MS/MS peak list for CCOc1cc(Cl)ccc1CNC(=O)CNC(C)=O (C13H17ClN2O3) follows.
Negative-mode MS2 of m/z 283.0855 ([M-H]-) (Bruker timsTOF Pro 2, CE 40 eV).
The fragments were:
S above 30% of base peak: m/z 73.040 [C2H5N2O-] 115.051 [C4H7N2O2-]
M 5-30%: m/z 97.039 [C4H5N2O-] 126.995 [C6H4ClO-] 156.022 [C7H7ClNO-] 213.044 [C9H10ClN2O2-]
W below 5%: m/z 119.039 156.028
